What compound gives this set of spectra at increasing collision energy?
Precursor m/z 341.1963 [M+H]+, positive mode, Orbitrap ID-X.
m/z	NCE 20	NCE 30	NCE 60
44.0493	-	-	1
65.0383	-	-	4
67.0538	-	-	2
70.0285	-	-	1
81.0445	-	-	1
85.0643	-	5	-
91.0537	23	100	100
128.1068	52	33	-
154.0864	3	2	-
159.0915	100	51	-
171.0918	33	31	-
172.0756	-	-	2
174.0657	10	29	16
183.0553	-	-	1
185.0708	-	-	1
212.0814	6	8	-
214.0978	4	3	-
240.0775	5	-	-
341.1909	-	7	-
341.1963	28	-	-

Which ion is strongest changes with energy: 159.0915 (C10H11N2+) at the low end, 91.0537 (C7H7+) at the high end.
Chemical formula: C19H24N4O2
Suggested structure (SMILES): O=C(NCc1cnn(Cc2ccccc2)c1)N1CCOCC2(CC2)C1
